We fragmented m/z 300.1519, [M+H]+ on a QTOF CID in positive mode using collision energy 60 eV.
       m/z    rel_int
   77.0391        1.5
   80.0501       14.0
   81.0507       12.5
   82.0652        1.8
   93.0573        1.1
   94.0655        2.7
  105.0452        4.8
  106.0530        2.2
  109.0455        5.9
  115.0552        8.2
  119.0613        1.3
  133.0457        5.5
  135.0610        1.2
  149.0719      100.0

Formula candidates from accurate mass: C17H18FN3O (+4.1 ppm), C7H16F3N9O (+5.5 ppm), C13H24ClF2NO2 (-5.8 ppm), C20H17N3 (+7.9 ppm), C13H27Cl2NO2 (+9.2 ppm); 25 CHNOPSFCl formulas within 10 ppm. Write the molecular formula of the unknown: C17H18FN3O. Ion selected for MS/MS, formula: C17H19FN3O+. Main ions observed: 149.0719 C8H9N2O+, 133.0457 C9H6F+, 109.0455 C7H6F+, 105.0452 C6H5N2+. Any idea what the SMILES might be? Cn1nc(C(=O)NC2CC2c2cccc(F)c2)cc1C1CC1.
